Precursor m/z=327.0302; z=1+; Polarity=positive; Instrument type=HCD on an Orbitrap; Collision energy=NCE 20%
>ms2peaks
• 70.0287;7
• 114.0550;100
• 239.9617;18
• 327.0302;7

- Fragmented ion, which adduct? [M+H]+
- Formula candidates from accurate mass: C6H11F4N4O3PS (+1.1 ppm), C14H12Cl2N2O3 (+1.3 ppm), C12H8ClFN4O4 (+3.4 ppm); 58 CHNOPSFCl formulas within 5 ppm
- Anyone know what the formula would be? C14H12Cl2N2O3
- Main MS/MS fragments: 239.9617 C10H4Cl2NO2+; 114.0550 C5H8NO2+; 70.0287 C3H4NO+
- Can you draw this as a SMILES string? O=C(Oc1c(Cl)cc(Cl)c2cccnc12)N1CCOCC1
